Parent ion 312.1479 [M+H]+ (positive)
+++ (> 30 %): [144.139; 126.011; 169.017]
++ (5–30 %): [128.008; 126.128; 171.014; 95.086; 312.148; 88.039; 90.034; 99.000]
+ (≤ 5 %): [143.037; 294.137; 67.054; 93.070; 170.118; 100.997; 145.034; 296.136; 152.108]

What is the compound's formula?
C15H22ClN3O2
Structural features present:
alcohol; urea; pyridine; aryl chloride
Identity:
1-[(5-chloropyridin-2-yl)methyl]-3-[(2-hydroxycyclohexyl)methyl]-3-methylurea
Structure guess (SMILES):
CN(CC1CCCCC1O)C(=O)NCc1ccc(Cl)cn1
Which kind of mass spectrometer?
Bruker timsTOF Pro 2
Which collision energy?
20/40/60 eV combined
Collision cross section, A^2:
173.2
